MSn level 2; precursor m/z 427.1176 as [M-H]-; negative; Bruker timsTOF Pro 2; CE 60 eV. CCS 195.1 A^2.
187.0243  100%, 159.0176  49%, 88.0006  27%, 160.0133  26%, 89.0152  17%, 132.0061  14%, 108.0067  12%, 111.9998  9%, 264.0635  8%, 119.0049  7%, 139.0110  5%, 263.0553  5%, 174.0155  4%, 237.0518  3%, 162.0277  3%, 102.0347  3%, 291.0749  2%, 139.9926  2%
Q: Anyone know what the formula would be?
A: C17H19F3N6O2S
Q: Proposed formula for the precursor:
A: C17H18F3N6O2S-
Q: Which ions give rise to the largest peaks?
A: 187.0243 C6H2F3N4-
Q: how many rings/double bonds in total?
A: 10
Q: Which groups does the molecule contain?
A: sulfonamide, benzene ring, trifluoromethyl
Q: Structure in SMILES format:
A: CCN(CC)S(=O)(=O)c1ccc(CNc2ccc3nnc(C(F)(F)F)n3n2)cc1
Q: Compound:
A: N,N-diethyl-4-({[3-(trifluoromethyl)-[1,2,4]triazolo[4,3-b]pyridazin-6-yl]amino}methyl)benzene-1-sulfonamide
